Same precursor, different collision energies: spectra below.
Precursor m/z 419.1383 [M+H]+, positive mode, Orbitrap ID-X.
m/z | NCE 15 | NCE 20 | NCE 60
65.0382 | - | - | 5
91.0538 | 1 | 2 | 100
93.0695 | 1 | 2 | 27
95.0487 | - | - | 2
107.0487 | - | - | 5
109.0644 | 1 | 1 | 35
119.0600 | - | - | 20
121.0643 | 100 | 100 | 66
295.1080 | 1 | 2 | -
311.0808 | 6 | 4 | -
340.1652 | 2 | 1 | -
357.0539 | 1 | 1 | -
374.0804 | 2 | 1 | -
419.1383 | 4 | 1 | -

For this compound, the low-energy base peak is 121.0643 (C8H9O+) and the high-energy base peak is 91.0538 (C7H7+).
{"fragments": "121.0643 C8H9O+, 119.0600 C7H7N2+, 109.0644 C7H9O+, 93.0695 C7H9+, 91.0538 C7H7+", "formula": "C19H22N4O5S", "smiles": "COc1ccccc1CNS(=O)(=O)c1cc(-c2[nH]ncc2C(=O)N(C)C)oc1C", "name": "5-(4-{[(2-METHOXYPHENYL)METHYL]SULFAMOYL}-5-METHYLFURAN-2-YL)-N,N-DIMETHYL-1H-PYRAZOLE-4-CARBOXAMIDE"}
